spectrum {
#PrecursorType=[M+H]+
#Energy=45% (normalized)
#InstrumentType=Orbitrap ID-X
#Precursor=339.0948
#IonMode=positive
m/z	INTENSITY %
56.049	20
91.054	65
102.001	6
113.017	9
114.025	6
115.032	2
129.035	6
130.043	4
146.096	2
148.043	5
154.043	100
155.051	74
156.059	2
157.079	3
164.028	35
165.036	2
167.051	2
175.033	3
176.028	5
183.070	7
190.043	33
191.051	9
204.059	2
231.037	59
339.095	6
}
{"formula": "C14H18N4O2S2", "smiles": "Cc1nsc(N(C)C2CN(S(=O)(=O)Cc3ccccc3)C2)n1"}
